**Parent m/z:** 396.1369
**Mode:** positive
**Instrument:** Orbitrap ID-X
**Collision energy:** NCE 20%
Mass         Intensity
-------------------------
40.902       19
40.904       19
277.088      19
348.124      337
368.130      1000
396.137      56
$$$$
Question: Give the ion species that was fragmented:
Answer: [M+H]+
Question: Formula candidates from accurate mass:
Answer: C13H25N5O5S2 (-0.2 ppm), C22H14FN7 (+0.4 ppm), C14H23F5NO4P (+2.9 ppm), C12H21F4N3O7 (-4.9 ppm); 70 CHNOPSFCl formulas within 5 ppm
Question: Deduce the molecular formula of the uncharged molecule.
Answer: C22H14FN7
Question: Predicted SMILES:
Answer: Fc1ccccc1-c1nc(-c2cccnc2)ncc1-c1nnnn1-c1ccccc1
Question: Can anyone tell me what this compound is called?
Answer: 4-(2-fluorophenyl)-5-(1-phenyl-1H-tetraazol-5-yl)-2-pyridin-3-ylpyrimidine
